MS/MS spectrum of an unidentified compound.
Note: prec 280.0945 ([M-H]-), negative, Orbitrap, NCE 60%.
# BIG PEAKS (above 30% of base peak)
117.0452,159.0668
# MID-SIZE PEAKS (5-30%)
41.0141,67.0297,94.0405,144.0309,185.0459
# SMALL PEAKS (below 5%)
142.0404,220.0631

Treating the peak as [M-H]- leaves a neutral of 280.0945 + 1.0073 = 281.1018 Da.
Against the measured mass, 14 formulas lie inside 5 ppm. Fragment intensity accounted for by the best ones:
C13H19N3S2 -0.9 ppm, 50%
C8H11F4N7 +2.0 ppm, 43%
C12H15N3O5 +2.2 ppm, 44%
C13H11N7O -2.6 ppm, 98%
Anyone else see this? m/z 159.0668 fits C8H7N4- from C13H11N7O but nothing from C13H19N3S2.
The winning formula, C13H11N7O, shows a -2.6 ppm deviation and RDBE 12.
Top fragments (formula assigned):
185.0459 C9H5N4O-, loss of C4H5N3
159.0668 C8H7N4-, loss of C5H3N3O
142.0404 C8H4N3-, loss of C5H6N4O
94.0405 C4H4N3-, loss of C9H6N4O
Product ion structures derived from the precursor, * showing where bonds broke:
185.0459 *C(=O)Nc1ccccc1-c1ncn[nH]1
159.0668 *Nc1ccccc1-c1ncn[nH]1
142.0404 *c1ccccc1-c1ncn[nH]1
94.0405 *c1nccnc1N
Record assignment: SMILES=Nc1nccnc1C(=O)Nc1ccccc1-c1ncn[nH]1; formula=C13H11N7O
